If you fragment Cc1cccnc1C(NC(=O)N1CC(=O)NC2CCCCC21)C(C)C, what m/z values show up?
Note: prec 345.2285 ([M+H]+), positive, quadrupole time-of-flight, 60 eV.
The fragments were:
High (above 30% of base peak) at m/z 106.0654 [C7H8N+], 107.0734 [C7H9N+], 118.0656 [C8H8N+], 148.1126 [C10H14N+].
Mid (5-30%) at m/z 79.0545 [C6H7+], 92.0496 [C6H6N+], 98.0969 [C6H12N+], 120.0812 [C8H10N+], 132.0814 [C9H10N+], 133.0889 [C9H11N+].
Low (below 5%) at m/z 77.0387 [C6H5+], 81.0701 [C6H9+], 117.0576 [C8H7N+], 148.0640 [C8H8N2O+].
